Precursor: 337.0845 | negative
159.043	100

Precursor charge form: [M-H]-
Provide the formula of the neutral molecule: C13H17F3N2O3S
What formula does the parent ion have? C13H16F3N2O3S-
Annotated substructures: sulfonamide, benzene ring, morpholine, trifluoromethyl
Can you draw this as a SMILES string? O=S(=O)(NCCc1ccccc1C(F)(F)F)N1CCOCC1
What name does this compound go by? N-{2-[2-(trifluoromethyl)phenyl]ethyl}morpholine-4-sulfonamide
Which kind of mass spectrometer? Bruker timsTOF Pro 2
Collision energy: 40 eV
CCS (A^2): 171.6
